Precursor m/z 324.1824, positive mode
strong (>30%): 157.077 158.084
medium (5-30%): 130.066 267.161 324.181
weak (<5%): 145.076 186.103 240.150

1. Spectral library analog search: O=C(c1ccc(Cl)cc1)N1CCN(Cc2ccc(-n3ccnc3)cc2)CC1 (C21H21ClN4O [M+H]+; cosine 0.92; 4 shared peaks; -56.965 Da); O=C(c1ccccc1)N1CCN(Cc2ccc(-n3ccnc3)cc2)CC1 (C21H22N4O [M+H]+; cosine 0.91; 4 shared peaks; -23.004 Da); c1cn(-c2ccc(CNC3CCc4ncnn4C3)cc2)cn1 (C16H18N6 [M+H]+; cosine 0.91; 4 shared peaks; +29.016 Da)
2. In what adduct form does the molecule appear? [M+H]+
3. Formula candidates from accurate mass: C10H23ClFN9 (+0.7 ppm), C18H21N5O (+1.6 ppm), C14H26FNO6 (+2.2 ppm), C18H29NS2 (+3.0 ppm), C13H27FN3O3P (-7.1 ppm); 23 CHNOPSFCl formulas within 10 ppm
4. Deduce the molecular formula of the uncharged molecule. C18H21N5O
5. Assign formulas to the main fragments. 158.084 C10H10N2+, 157.077 C10H9N2+, 130.066 C9H8N+
6. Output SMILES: n1ccn(-c2ccc(CN3CCCC(c4nc(C)no4)C3)cc2)c1
7. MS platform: Bruker timsTOF Pro 2
8. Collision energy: 40 eV
9. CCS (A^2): 178.1
